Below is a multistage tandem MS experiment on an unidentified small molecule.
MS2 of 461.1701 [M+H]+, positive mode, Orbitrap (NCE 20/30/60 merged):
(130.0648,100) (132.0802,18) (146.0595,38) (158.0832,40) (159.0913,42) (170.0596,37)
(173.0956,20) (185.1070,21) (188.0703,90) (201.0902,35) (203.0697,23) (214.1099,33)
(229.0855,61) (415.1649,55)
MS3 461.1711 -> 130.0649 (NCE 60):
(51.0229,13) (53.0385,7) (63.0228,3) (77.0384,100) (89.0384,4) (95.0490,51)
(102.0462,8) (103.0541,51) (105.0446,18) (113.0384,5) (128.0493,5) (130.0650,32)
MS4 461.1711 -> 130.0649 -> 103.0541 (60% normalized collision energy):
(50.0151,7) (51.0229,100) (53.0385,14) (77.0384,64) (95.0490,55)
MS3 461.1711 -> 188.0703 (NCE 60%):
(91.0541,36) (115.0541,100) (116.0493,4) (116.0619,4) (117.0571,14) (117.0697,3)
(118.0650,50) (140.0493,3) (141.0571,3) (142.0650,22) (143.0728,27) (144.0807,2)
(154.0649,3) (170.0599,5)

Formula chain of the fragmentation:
C26H25N2O6+ -(C17H17NO6)-> C9H8N+ -(CHN)-> C8H7+
C26H25N2O6+ -(C15H15NO4)-> C11H10NO2+
1. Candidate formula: C26H24N2O6
2. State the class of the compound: Organic acids and derivatives > Carboxylic acids and derivatives
3. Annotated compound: EiM07-17155
4. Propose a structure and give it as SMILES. CC(Oc1ccc2c3c(c(=O)oc2c1)CCC3)C(=O)NC(Cc1c[nH]c2ccccc12)C(=O)O
